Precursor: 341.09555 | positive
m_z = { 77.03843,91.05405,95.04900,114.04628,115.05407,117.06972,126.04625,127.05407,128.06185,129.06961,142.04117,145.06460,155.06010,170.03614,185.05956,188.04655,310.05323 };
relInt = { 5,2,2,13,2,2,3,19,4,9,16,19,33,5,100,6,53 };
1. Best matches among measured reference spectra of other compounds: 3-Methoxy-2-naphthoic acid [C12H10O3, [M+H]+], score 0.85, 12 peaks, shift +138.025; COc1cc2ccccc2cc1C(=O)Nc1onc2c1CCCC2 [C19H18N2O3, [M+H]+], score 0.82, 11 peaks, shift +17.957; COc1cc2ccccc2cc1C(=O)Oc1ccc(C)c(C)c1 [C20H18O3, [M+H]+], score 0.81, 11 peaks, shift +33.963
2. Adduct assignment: [M+H]+
3. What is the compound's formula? C18H16N2O3S
4. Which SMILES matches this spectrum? CNC(=O)c1ccsc1NC(=O)c1cc2ccccc2cc1OC
5. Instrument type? Orbitrap ID-X, MSn scans merged into one pseudo-MS2
6. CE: merged NCE 15/20/40/60
